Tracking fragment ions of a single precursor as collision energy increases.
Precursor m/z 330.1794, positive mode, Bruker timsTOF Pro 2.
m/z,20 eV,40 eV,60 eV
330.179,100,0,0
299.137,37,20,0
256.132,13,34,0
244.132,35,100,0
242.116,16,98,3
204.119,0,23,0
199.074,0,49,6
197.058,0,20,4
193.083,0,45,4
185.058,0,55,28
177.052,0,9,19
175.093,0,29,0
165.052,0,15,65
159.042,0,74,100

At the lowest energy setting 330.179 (C16H23F3N3O+) is the base peak; at the highest, 159.042 (C8H6F3+) is.
ADDUCT: [M+H]+
FRAGMENTS: 299.137 C15H18F3N2O+; 256.132 C14H17F3N+; 244.132 C13H17F3N+; 242.116 C13H15F3N+; 199.074 C11H10F3+; 197.058 C11H8F3+; 185.058 C10H8F3+; 159.042 C8H6F3+
FORMULA: C16H22F3N3O
SMILES: CNC(=O)NCC1CCCN(C)C1c1ccc(C(F)(F)F)cc1
